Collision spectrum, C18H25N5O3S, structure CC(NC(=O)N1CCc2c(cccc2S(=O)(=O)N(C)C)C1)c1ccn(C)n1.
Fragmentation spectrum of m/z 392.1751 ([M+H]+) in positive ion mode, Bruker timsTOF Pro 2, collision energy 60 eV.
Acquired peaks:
109.0764 (100), 117.0675 (10), 115.0547 (8), 103.0544 (7), 82.0660 (5), 83.0612 (5), 130.0653 (3), 91.0545 (2)
